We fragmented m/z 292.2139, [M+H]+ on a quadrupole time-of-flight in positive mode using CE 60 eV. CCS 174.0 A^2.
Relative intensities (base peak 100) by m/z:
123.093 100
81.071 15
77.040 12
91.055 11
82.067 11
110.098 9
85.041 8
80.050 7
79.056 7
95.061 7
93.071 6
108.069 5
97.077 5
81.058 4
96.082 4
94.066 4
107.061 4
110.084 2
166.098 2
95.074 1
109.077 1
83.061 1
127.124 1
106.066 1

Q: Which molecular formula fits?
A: C15H25N5O
Q: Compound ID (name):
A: 8-amino-N-[2-(1,5-dimethyl-1H-pyrazol-3-yl)ethyl]-6-azaspiro[3.4]octane-6-carboxamide
Q: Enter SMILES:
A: Cc1cc(CCNC(=O)N2CC(N)C3(CCC3)C2)nn1C
